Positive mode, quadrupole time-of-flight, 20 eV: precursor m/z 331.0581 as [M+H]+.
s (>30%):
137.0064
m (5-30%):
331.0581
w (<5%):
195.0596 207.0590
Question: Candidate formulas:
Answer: C14H19O3PS2 (-1.5 ppm), C10H16FO9P (-2.3 ppm), C16H14N2O2S2 (+3.5 ppm), C15H16ClFO3S (+4.7 ppm), C14H16Cl2N2O3 (-9.0 ppm); 107 CHNOPSFCl formulas within 10 ppm
Question: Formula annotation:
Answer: C16H14N2O2S2
Question: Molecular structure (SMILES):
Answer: Cc1sc2nc(C3CSc4ccccc4O3)[nH]c(=O)c2c1C
